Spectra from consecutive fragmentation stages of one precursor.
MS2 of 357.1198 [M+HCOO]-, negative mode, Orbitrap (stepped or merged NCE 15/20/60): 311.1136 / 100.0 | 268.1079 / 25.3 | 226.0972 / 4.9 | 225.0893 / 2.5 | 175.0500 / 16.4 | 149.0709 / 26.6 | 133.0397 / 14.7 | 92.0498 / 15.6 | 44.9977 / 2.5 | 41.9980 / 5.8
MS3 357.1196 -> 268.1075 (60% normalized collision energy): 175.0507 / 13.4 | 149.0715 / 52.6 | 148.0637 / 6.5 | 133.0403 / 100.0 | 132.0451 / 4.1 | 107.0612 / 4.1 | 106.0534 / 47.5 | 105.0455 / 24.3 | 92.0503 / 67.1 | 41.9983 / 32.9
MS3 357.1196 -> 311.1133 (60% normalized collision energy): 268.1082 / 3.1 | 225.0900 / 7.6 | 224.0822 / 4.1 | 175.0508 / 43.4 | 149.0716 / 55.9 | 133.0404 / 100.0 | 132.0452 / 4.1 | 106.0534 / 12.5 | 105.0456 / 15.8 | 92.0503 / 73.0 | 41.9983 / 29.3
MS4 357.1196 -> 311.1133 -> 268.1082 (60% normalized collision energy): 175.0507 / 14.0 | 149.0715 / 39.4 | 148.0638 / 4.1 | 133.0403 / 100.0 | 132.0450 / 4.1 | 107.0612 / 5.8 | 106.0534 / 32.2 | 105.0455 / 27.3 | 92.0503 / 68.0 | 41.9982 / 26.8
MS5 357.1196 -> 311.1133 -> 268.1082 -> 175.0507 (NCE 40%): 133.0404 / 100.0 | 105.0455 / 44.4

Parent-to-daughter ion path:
C17H17N4O5- -(C2H3NO3)-> C15H14N3O2-
C17H17N4O5- -(CH2O2)-> C16H15N4O3- -(CHNO)-> C15H14N3O2- -(C6H7N)-> C9H7N2O2-
Formula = C16H16N4O3
Smiles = CC(=O)Nc1ccc(NC(=O)c2ccc(NC(N)=O)cc2)cc1
